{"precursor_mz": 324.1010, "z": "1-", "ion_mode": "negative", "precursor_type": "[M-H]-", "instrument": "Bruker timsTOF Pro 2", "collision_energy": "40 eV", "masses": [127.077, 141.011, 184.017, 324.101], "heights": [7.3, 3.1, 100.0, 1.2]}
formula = C16H20ClNO4
precursor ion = C16H19ClNO4-
fragments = 184.017 C8H7ClNO2-, 141.011 C7H6ClO-, 127.077 C7H11O2-
groups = carboxylic acid, amide, methoxy, benzene ring, aryl chloride
smiles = COc1cc(C(=O)NCC2(C(=O)O)CCCCC2)ccc1Cl
